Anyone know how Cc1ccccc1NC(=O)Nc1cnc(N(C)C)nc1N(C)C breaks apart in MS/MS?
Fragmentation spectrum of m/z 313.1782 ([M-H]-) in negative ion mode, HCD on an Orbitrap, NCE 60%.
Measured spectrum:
major (30-100%) at m/z 106.066 [C7H8N-].
moderate (5-30%) at m/z 122.059, 137.083 [C6H9N4-].
minor (0-5%) at m/z 165.101 [C7H11N5-].
